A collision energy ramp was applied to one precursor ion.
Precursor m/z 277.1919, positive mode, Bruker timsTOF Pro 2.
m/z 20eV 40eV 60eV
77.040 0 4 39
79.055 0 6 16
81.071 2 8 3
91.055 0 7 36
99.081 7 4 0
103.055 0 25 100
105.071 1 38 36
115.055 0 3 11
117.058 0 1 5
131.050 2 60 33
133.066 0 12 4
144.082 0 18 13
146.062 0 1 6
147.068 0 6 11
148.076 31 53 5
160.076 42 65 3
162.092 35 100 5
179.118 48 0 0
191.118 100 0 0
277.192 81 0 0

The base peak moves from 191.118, C11H15N2O+, at the lowest energy to 103.055, C8H7+, at the highest.
{"adduct": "[M+H]+", "fragments": "191.118 C11H15N2O+; 179.118 C10H15N2O+; 162.092 C10H12NO+; 160.076 C10H10NO+; 148.076 C9H10NO+; 147.068 C9H9NO+; 144.082 C10H10N+; 133.066 C9H9O+", "formula": "C16H24N2O2", "name": "N-methyl-3-{2-[(3-methyloxan-4-yl)amino]ethyl}benzamide", "smiles": "CNC(=O)c1cccc(CCNC2CCOCC2C)c1"}
